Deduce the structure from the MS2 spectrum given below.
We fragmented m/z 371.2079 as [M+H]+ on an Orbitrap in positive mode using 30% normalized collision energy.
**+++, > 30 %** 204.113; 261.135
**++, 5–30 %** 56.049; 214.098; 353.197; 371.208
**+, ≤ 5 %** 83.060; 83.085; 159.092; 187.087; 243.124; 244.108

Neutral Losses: H2O (water) to 353.197
Formula: C20H26N4O3
Smiles: C(NC(=O)C1CCCCC1)C(=O)Nc1c(C)n(C)n(-c2ccccc2)c1=O
